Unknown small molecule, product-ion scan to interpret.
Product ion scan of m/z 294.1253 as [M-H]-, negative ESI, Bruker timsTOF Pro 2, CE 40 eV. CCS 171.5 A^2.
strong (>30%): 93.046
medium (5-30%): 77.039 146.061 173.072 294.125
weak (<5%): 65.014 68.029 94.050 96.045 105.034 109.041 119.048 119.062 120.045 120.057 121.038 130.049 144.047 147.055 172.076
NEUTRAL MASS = 295.1321
FRAGMENTS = 173.072 C10H9N2O-, 146.061 C9H8NO-, 120.045 C7H6NO-, 93.046 C5H5N2-, 77.039 C6H5-
FORMULA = C17H17N3O2
SMILES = O=C(Nc1ccncc1)C1CCCN1C(=O)c1ccccc1
